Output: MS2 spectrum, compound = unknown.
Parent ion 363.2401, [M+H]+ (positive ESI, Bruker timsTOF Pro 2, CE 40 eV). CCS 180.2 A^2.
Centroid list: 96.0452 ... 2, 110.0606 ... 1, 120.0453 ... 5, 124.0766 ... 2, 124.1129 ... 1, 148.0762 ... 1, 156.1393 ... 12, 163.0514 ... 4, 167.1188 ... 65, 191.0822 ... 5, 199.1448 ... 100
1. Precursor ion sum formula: C19H31N4O3+
2. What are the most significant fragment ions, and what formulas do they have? 199.1448 C10H19N2O2+, 191.0822 C10H11N2O2+, 167.1188 C9H15N2O+, 163.0514 C8H7N2O2+, 156.1393 C9H18NO+, 120.0453 C7H6NO+
3. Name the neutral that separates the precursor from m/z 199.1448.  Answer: C9H12N2O
4. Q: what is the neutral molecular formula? C19H30N4O3
5. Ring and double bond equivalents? 7
6. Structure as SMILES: COCCN1CCC(CNC(=O)N2CCC(Oc3cccnc3)C2)CC1
